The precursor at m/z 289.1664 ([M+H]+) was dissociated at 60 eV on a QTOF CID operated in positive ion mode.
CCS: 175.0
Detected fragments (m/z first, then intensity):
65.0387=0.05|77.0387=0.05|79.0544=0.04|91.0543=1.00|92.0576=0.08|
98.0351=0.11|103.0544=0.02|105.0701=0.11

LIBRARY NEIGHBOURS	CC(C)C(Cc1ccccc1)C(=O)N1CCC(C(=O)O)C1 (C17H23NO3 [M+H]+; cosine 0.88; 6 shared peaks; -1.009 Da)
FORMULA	C15H20N4O2
PRECURSOR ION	C15H21N4O2+
FRAGMENTS	105.0701 C8H9+; 98.0351 C3H4N3O+; 91.0543 C7H7+; 79.0544 C6H7+; 77.0387 C6H5+
SMILES	CC(C)CC(C(=O)NCc1n[nH]c(=O)[nH]1)c1ccccc1
